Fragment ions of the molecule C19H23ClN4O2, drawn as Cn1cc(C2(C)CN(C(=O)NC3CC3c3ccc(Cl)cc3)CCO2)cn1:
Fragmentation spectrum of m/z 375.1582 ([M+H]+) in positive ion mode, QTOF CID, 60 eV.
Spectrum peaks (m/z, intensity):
80.050   575
94.066   758
95.061   752
109.040   1000
109.076   924
115.055   804
116.062   963
119.061   843
121.077   647
136.087   585
137.095   956
146.072   588
CCS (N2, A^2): 193.3
